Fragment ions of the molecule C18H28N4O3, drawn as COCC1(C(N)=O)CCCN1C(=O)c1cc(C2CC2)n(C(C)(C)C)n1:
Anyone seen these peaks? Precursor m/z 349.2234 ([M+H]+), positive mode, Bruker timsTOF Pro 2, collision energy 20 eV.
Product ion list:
intense [>30%] at m/z 304.2026 [C17H26N3O2+].
moderate [5-30%] at m/z 248.1396 [C13H18N3O2+]; 191.1182 [C11H15N2O+]; 332.1972 [C18H26N3O3+]; 317.1977 [C17H25N4O2+]; 135.0559 [C7H7N2O+].
